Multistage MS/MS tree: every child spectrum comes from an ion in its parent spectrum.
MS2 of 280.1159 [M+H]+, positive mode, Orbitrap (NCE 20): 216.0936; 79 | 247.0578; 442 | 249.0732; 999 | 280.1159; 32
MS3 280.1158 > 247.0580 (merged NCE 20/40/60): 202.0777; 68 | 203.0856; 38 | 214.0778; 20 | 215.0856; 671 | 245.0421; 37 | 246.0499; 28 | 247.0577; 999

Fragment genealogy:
C18H18NS+ -(CH7N)-> C17H11S+
1. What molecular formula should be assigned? C18H17NS
2. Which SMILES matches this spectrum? CNCc1ccccc1Sc1cccc2ccccc12
3. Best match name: IFN alpha-IFNAR-IN-1
